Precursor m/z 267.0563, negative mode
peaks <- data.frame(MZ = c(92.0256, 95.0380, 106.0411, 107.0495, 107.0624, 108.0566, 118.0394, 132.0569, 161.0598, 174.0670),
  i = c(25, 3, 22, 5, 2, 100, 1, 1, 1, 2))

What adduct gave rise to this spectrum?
[M-H]-
Neutral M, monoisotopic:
268.0630
Formulas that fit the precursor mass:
C10H10ClFN6 (-1.4 ppm), C10H12N4O3S (+2.1 ppm), C9H14ClFN2O4 (+3.6 ppm), C6H11F2N6O2P (-5.0 ppm), C17H13ClO (-7.1 ppm); 33 CHNOPSFCl formulas within 10 ppm
Formula:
C10H12N4O3S
Assign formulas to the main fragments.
108.0566 C5H6N3-; 106.0411 C5H4N3-; 92.0256 C4H2N3-
What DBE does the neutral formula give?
7
Can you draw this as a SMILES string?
Cc1ccnc(NS(=O)(=O)c2c(C)noc2C)n1
Instrument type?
Bruker timsTOF Pro 2
CE:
40 eV
Collision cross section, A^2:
153.7
